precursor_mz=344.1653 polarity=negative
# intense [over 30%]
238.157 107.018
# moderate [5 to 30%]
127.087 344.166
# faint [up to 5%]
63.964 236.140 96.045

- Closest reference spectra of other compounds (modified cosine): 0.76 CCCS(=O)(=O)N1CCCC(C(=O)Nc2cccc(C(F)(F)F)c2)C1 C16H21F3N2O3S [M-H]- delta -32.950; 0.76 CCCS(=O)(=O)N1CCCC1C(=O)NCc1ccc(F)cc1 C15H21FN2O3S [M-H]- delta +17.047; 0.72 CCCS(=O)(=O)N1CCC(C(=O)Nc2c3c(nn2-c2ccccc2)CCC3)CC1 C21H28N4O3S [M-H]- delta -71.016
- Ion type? [M-H]-
- Monoisotopic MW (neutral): 345.1722
- Candidate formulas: C15H24F5NO2 (-0.4 ppm), C15H27N3O4S (+1.0 ppm), C15H27F4NOS (-6.9 ppm), C11H29ClN5O3P (+8.5 ppm); 46 CHNOPSFCl formulas within 10 ppm
- Candidate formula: C15H27N3O4S
- Any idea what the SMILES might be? CCCS(=O)(=O)N1CCCCC1C(=O)NCCC1CCC(=O)N1
- Which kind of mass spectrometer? Bruker timsTOF Pro 2
- Which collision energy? stepped 20/40/60 eV
- CCS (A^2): 179.3
